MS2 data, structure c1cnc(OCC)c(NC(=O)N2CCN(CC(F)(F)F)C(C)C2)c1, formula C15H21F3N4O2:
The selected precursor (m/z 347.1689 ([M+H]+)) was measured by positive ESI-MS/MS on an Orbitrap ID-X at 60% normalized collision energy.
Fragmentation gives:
58.0649:94 70.0285:44 81.0444:66 84.0805:31 106.0460:42 109.0394:129 126.0522:110 137.0343:1000
